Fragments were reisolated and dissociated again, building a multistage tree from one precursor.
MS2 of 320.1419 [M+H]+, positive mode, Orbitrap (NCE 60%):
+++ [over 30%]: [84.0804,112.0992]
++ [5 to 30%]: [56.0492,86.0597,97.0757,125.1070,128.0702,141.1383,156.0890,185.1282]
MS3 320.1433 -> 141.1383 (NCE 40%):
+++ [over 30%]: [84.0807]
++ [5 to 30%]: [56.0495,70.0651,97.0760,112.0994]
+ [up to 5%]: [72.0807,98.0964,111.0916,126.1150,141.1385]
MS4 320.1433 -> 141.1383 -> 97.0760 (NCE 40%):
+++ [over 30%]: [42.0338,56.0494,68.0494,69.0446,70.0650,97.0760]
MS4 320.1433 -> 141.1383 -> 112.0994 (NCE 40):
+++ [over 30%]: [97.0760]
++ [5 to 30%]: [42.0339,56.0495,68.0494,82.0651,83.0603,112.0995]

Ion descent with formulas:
C16H22N3O2S+ -(C8H5NO2S)-> C8H17N2+ -(C3H8)-> C5H9N2+
C16H22N3O2S+ -(C8H5NO2S)-> C8H17N2+ -(C2H5)-> C6H12N2+
Question: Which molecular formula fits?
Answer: C16H21N3O2S
Question: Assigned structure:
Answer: CC(c1nc2ccccc2s1)N1CCN(CCC(=O)O)CC1
